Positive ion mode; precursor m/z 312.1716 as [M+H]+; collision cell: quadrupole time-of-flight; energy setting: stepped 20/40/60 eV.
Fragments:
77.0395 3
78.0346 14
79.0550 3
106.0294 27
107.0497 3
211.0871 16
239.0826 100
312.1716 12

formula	C18H21N3O2
smiles	Cc1ccc(NC(=O)c2cccnc2)cc1C(=O)N(C)C(C)C
